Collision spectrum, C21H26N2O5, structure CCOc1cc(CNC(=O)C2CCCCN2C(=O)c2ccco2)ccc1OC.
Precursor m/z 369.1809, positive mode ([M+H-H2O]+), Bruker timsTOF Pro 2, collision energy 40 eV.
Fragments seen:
| m/z | rel. int. | ion |
|---|---|---|
| 77.038 | 5 | C6H5+ |
| 93.030 | 6 |  |
| 107.048 | 4 | C7H7O+ |
| 135.045 | 100 | C8H7O2+ |
| 136.039 | 4 | C7H6NO2+ |
